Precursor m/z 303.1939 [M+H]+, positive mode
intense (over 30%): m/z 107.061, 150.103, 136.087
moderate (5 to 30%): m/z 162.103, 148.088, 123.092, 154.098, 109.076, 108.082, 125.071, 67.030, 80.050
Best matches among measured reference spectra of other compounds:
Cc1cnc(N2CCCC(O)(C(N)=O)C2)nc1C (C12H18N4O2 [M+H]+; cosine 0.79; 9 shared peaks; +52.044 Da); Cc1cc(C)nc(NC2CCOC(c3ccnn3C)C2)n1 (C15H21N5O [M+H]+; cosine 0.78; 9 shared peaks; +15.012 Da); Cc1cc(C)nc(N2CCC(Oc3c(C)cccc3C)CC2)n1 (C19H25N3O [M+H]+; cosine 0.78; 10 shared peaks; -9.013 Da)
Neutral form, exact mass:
302.1855
Based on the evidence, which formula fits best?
C15H22N6O
Q: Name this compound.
2-[(3,5-dimethyl-1H-1,2,4-triazol-1-yl)methyl]-4-(4,6-dimethylpyrimidin-2-yl)morpholine
Output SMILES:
Cc1cc(C)nc(N2CCOC(Cn3nc(C)nc3C)C2)n1
MS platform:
Bruker timsTOF Pro 2
CE:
60 eV
